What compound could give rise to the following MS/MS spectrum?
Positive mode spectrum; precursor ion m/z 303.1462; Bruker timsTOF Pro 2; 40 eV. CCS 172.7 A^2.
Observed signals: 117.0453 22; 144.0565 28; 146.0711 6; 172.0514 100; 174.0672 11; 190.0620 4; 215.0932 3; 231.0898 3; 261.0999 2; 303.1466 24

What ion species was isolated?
[M+H]+
Elemental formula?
C15H18N4O3
What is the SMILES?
CC1COC(CO)CN1C(=O)c1ccc2c(N)ncnc2c1
